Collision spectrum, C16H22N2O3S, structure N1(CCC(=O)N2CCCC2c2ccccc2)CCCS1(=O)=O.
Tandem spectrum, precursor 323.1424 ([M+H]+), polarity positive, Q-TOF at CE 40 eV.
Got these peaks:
70.0658: 2 = C4H8N+
91.0546: 13 = C7H7+
116.0623: 3 = C9H8+
129.0704: 4 = C10H9+
131.0859: 66 = C10H11+
134.0273: 100 = C4H8NO2S+
148.1124: 5 = C10H14N+
Ion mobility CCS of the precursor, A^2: 170.9
